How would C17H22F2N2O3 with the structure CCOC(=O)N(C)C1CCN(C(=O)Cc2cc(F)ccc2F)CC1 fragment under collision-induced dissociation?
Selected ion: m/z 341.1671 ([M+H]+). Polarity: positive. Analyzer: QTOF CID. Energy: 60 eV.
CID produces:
strong, > 30 %:
127.0362 [C7H5F2+]
medium, 5–30 %:
84.0813 [C5H10N+] / 107.0299
weak, ≤ 5 %:
101.0203
CCS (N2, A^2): 177.0
